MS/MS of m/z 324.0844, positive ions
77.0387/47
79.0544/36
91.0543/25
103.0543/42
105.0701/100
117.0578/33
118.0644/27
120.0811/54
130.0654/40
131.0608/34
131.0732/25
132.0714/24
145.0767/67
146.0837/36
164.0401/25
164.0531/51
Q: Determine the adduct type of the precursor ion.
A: [M+H]+
Q: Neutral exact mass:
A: 323.0762
Q: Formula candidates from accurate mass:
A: C19H14FNOS (-2.8 ppm), C14H17N3O2S2 (+2.8 ppm), C10H21Cl2F2N3S (-9.3 ppm); 73 CHNOPSFCl formulas within 10 ppm
Q: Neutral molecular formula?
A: C14H17N3O2S2
Q: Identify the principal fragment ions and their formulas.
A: 120.0811 C8H10N+; 105.0701 C8H9+; 77.0387 C6H5+
Q: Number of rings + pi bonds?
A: 8
Q: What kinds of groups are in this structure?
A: ester; aniline nitrogen; thioether; benzene ring
Q: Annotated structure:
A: CCOC(=O)CSc1nnc(Nc2cccc(C)c2C)s1
Q: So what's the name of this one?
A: ethyl 2-({5-[(2,3-dimethylphenyl)amino]-1,3,4-thiadiazol-2-yl}sulfanyl)acetate
Q: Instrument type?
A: Bruker timsTOF Pro 2
Q: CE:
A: 60 eV
Q: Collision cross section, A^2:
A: 178.1
